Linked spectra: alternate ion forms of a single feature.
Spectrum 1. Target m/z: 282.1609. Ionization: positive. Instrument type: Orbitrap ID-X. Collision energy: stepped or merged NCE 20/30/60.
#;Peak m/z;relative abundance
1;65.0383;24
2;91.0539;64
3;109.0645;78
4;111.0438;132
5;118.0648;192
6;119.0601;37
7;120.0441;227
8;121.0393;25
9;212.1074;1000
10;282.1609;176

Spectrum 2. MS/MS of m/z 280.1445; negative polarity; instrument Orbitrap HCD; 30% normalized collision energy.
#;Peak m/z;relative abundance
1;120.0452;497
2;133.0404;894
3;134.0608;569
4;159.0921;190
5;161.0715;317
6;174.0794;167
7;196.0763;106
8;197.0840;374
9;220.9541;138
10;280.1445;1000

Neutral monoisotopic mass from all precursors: 281.1536 from 282.1609 as [M+H]+, 281.1518 from 280.1445 as [M-H]-.
formula	C17H19N3O
fragments	from the [M-H]- precursor, 197.0840 C13H11NO-; 174.0794 C10H10N2O-; 161.0715 C9H9N2O-; 159.0921 C10H11N2-; 120.0452 C7H6NO-
class	Organonitrogen compounds / Amines
smiles	Cc1ccc(N(CC2=NCCN2)c2cccc(O)c2)cc1
name	phentolamine
